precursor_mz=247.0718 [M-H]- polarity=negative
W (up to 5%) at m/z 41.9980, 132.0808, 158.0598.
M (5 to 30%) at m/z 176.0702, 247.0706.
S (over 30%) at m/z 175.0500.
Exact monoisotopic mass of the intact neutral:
248.0797
Formulas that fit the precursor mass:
C10H14F2N2OS (-1.7 ppm), C12H12N2O4 (-2.5 ppm), C7H12F4N2O3 (+2.7 ppm), C12H18ClFS (-4.4 ppm), C12H15ClF2O (+4.5 ppm); 9 CHNOPSFCl formulas within 5 ppm
Which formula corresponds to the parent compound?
C12H12N2O4
Assign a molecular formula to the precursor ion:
C12H11N2O4-
Annotation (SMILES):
O=C(O)CCC1(c2ccccc2)NC(=O)NC1=O
Instrument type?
Orbitrap ID-X
Which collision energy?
NCE 15%
